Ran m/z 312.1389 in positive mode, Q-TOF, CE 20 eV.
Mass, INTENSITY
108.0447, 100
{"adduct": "[M+H]+", "neutral_mass": "311.1304", "candidate_formulas": "C14H21N3O3S (+4.1 ppm), C8H22N7O2PS (+7.4 ppm), C15H22NO4P (+9.6 ppm); 35 CHNOPSFCl formulas within 10 ppm", "formula": "C14H21N3O3S", "precursor_ion": "C14H22N3O3S+", "rdbe": "6", "smiles": "Cc1[nH]ccc1C(=O)NC1CCN(S(=O)(=O)C2CC2)CC1"}
